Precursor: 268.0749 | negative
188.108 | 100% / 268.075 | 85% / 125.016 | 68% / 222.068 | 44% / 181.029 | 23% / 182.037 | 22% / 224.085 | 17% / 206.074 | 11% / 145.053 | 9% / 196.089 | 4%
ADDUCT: [M-H]-
FORMULA: C13H16ClNO3
PRECURSOR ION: C13H15ClNO3-
FRAGMENTS: 222.068 C12H13ClNO-, 188.108 C12H14NO-, 125.016 C7H6Cl-
NEUTRAL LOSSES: CH2O2 (formic acid (or H2O + CO)) to 222.068
SMILES: N(CCC)(CC(=O)O)C(=O)c1ccc(Cl)c(C)c1
INSTRUMENT: Bruker timsTOF Pro 2
COLLISION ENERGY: 20 eV
CCS: 233.8
